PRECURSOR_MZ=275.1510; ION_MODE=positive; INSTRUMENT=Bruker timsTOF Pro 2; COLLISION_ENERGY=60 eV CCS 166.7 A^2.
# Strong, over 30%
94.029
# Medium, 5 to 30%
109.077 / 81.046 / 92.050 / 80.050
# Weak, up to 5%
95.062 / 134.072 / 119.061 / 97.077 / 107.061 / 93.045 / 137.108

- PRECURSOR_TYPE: [M+H]+
- Fragment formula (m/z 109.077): C6H9N2+
- How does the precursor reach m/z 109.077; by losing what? C8H10N2O2
- Best-fit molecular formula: C14H18N4O2
- How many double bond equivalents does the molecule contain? 8
- Functional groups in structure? amide; pyrazole
- Write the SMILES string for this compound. O=C(NC1CCOC1c1cnn(CC)c1)c1cc[nH]c1
